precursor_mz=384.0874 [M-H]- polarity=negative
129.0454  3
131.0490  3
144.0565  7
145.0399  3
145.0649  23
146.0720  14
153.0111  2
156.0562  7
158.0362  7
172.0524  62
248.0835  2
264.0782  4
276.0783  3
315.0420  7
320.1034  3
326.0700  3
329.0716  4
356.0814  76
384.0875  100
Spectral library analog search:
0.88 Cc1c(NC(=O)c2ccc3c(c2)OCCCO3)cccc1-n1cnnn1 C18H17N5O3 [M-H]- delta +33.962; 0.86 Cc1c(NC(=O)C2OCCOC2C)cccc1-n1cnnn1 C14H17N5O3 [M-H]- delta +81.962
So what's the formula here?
C18H16ClN5O3
Which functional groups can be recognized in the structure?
amide; benzene ring; aryl chloride
Q: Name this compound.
9-chloro-N-[2-methyl-3-(1H-1,2,3,4-tetrazol-1-yl)phenyl]-3,4-dihydro-2H-1,5-benzodioxepine-7-carboxamide
Translate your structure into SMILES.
Cc1c(NC(=O)c2cc(Cl)c3c(c2)OCCCO3)cccc1-n1cnnn1
Instrument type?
Bruker timsTOF Pro 2
Collision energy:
stepped 20/40/60 eV
Collision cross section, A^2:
195.2
